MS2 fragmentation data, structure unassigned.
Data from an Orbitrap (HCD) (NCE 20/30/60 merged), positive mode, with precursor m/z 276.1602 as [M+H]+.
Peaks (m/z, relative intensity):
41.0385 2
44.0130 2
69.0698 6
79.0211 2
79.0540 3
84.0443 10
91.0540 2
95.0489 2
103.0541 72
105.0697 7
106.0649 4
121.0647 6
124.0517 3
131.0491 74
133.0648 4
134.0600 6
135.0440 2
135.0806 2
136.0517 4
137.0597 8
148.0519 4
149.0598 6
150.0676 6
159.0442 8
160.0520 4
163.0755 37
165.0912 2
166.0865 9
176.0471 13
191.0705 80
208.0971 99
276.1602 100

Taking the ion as [M+H]+, the neutral mass is 276.1602 - 1.0073 = 275.1529 Da.
For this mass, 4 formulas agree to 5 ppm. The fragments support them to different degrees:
C9H21N7OS +0.3 ppm, 63%
C16H21NO3 +2.8 ppm, 100%
C14H23F2NS +3.6 ppm, 44%
Of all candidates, C16H21NO3 explains the product ions best (+2.8 ppm, RDBE 7).
Fragment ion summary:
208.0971 C11H14NO3+, loss of C5H8
191.0705 C11H11O3+, loss of C5H11N
176.0471 C10H8O3+, loss of C6H14N
163.0755 C10H11O2+, loss of C6H11NO
131.0491 C9H7O+, loss of C7H15NO2
103.0541 C8H7+, loss of C8H15NO3
84.0443 C4H6NO+, loss of C12H16O2
Candidate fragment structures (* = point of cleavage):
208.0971 *Oc1cc(C2CNC(=O)C2)ccc1OC
84.0443 *C1CNC(=O)C1
What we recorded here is Rolipram, with formula C16H21NO3 and SMILES COc1ccc(C2CNC(=O)C2)cc1OC1CCCC1.
Based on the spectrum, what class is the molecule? Pyrrolidines / Phenylpyrrolidines
